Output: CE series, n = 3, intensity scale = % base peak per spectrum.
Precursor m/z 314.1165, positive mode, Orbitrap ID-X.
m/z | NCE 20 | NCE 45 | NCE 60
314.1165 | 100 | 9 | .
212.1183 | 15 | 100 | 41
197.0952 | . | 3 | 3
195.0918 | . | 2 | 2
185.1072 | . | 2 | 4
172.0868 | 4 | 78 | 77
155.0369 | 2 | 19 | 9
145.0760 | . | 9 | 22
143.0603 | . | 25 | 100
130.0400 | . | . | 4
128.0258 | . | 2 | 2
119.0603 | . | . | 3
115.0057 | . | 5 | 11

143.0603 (C9H7N2+) becomes the base peak at high energy, while 314.1165 (C16H17ClN5+) holds that role at low energy.
1. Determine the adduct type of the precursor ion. [M+H]+
2. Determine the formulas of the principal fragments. 212.1183 C13H14N3+, 172.0868 C10H10N3+, 155.0369 C7H8ClN2+, 145.0760 C9H9N2+, 143.0603 C9H7N2+, 115.0057 C4H4ClN2+
3. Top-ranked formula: C16H16ClN5
4. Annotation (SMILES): c12ccccc1nc(N1CC(Cn3cc(Cl)cn3)C1)c(C)n2
